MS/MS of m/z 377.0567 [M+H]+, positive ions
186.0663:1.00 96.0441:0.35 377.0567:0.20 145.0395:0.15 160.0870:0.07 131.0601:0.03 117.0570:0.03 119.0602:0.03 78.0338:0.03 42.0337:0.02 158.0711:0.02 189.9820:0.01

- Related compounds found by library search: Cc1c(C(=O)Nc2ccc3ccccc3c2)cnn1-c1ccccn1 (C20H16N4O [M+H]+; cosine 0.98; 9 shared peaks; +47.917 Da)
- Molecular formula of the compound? C17H14Cl2N4O2
- Note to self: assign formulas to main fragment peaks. 186.0663 C10H8N3O+; 160.0870 C9H10N3+
- Proposed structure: c1(C)c(C(=O)Nc2cc(Cl)c(OC)c(Cl)c2)cnn1-c1ccccn1
- Instrument: Orbitrap ID-X
- Energy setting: NCE 20/30/60 merged
